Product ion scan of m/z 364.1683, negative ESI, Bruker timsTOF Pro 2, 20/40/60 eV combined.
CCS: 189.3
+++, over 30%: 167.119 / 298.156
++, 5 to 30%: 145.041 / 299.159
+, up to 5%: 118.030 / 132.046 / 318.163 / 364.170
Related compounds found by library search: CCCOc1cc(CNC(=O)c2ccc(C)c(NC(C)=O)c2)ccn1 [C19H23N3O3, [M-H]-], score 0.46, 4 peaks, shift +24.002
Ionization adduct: [M+HCOO]-
Formula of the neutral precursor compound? C17H22FN3O2
PRECURSOR_FORMULA: C18H23FN3O4-
Note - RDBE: 8
Known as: 3-[(5-cyano-2-fluorophenyl)methyl]-1-[3-(oxan-2-yl)propyl]urea
2D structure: N#Cc1ccc(F)c(CNC(=O)NCCCC2CCCCO2)c1
